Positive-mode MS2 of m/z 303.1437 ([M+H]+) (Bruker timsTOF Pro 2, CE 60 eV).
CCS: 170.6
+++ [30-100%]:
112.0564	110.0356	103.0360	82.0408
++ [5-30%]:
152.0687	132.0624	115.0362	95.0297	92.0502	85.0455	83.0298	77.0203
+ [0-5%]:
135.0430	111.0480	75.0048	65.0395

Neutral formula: C13H17F3N4O. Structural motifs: urea; piperidine; pyrrolidine; pyrazole; trifluoromethyl. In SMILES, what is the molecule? CC(C)n1nccc1NC(=O)N1CC2CC2(C(F)(F)F)C1. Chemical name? N-[1-(propan-2-yl)-1H-pyrazol-5-yl]-1-(trifluoromethyl)-3-azabicyclo[3.1.0]hexane-3-carboxamide.
